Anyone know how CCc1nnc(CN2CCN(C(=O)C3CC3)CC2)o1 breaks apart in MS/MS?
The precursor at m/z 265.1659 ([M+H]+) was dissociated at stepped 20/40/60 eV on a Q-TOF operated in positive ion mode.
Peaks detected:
> 30 % | 99.093 [C5H11N2+], 167.119 [C9H15N2O+]
5–30 % | 69.034 [C4H5O+], 112.077 [C6H10NO+]
≤ 5 % | 70.065 [C4H8N+], 138.092 [C8H12NO+], 265.165 [C13H21N4O2+]
Ion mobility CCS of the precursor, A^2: 164.8
